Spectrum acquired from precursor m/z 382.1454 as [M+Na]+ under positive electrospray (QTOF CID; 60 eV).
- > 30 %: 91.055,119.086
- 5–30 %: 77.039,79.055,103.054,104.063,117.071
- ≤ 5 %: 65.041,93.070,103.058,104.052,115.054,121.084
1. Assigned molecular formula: C20H25NO3S
2. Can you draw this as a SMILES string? Cc1ccc(C)c(CS(=O)(=O)CC(=O)Nc2cccc(C(C)C)c2)c1
